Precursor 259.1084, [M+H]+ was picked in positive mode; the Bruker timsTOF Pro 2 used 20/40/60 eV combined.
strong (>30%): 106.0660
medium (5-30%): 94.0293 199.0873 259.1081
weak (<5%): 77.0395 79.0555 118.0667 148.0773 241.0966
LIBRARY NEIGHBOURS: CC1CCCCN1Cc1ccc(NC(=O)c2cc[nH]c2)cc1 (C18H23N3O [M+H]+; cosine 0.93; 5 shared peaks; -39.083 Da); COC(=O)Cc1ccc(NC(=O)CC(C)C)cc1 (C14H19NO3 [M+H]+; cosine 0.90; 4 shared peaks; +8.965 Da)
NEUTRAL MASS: 258.1004
CANDIDATE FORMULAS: C9H17F3N2OS (-1.0 ppm), C14H14N2O3 (+2.6 ppm), C11H21ClF2S (-3.6 ppm), C8H15N6O2P (+6.6 ppm), C10H20ClFO4 (-8.9 ppm); 25 CHNOPSFCl formulas within 10 ppm
FORMULA: C14H14N2O3
FRAGMENTS: 199.0873 C12H11N2O+; 148.0773 C9H10NO+; 106.0660 C7H8N+; 94.0293 C5H4NO+; 77.0395 C6H5+
SMILES: O=C(O)CCc1ccc(NC(=O)c2ccc[nH]2)cc1
